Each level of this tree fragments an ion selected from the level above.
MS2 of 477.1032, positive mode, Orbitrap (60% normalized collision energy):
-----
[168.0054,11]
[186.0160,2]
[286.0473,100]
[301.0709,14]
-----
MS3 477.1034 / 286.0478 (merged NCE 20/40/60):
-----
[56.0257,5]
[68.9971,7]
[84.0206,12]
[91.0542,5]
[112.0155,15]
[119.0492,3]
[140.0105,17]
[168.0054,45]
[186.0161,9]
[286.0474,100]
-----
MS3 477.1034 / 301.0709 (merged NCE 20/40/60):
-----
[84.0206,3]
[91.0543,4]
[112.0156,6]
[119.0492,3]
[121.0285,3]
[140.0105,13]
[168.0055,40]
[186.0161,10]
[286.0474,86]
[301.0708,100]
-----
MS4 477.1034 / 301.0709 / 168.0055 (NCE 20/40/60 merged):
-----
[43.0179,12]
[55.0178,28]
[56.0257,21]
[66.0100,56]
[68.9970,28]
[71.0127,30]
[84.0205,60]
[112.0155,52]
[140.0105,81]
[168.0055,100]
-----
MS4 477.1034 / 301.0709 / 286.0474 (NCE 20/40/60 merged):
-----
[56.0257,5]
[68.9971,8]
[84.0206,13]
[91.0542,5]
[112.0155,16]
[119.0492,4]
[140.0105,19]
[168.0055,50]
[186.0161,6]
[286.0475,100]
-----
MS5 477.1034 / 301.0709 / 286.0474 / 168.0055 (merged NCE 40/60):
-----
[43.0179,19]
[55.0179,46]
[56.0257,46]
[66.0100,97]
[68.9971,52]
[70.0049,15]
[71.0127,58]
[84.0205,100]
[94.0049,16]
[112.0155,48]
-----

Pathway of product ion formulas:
C22H21O12+, minus C7H11O6 gives C15H10O6+
C22H21O12+, minus C6H8O6 gives C16H13O6+, minus CH3 gives C15H10O6+
ADDUCT: [M+H]+
FORMULA: C22H20O12
CLASS: Flavonoid glycosides
SMILES: COc1c(OC2OC(C(=O)O)C(O)C(O)C2O)cc2oc(-c3ccccc3O)cc(=O)c2c1O
